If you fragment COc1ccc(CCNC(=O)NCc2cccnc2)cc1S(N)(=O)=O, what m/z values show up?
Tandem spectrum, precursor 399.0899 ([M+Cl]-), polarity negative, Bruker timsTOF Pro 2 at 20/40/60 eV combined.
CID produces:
77.9658 (30, NO2S-), 133.0534 (46), 150.0676 (28, C7H8N3O-), 176.0589 (36), 185.0150 (47), 212.0391 (188, C9H10NO3S-), 229.0650 (29, C9H13N2O3S-), 255.0445 (876, C10H11N2O4S-), 349.0974 (32, C15H17N4O4S-), 363.1128 (999, C16H19N4O4S-), 399.0893 (202)
Ion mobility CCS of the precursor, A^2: 185.9
